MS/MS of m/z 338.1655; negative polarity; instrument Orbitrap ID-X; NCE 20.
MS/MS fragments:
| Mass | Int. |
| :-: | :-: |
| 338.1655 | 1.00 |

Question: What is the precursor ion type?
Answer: [M-H]-
Question: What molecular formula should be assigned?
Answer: C15H25N5O2S
